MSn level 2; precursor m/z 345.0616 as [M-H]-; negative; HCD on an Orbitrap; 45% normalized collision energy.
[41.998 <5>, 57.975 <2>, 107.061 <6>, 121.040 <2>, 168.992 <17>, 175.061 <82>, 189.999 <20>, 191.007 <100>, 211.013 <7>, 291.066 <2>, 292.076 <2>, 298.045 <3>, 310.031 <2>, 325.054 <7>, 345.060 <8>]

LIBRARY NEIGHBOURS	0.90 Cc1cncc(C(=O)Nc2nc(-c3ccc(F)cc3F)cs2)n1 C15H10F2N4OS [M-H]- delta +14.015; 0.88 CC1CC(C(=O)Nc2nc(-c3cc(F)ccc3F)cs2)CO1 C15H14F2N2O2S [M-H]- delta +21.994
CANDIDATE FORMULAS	C8H11ClF4N8O (+2.4 ppm), C16H12F2N4OS (-3.2 ppm), C11H15F4N2O4P (-4.9 ppm); 61 CHNOPSFCl formulas within 5 ppm
FORMULA	C16H12F2N4OS
FRAGMENTS	325.054 C16H10FN4OS-; 211.013 C9H5F2N2S-; 189.999 C9H3FN2S-
GROUPS	amide; benzene ring; thiazole; pyrimidine; aryl fluoride
SMILES	Cc1ncnc(C(=O)Nc2nc(-c3ccc(F)cc3F)cs2)c1C
